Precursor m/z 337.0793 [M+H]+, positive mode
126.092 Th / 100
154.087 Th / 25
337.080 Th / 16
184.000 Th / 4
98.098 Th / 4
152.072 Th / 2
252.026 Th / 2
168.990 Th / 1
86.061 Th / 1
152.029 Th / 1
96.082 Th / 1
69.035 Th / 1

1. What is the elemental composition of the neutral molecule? C14H16N4O2S2
2. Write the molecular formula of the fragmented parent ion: C14H17N4O2S2+
3. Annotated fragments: 184.000 C6H6N3S2+, 154.087 C8H12NO2+, 126.092 C7H12NO+, 98.098 C6H12N+
4. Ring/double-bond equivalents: 9
5. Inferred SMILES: CCC(C(=O)Nc1nc(-c2cccs2)ns1)N1CCCC1=O
6. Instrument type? Bruker timsTOF Pro 2
7. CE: 20/40/60 eV combined
8. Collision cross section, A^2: 178.0
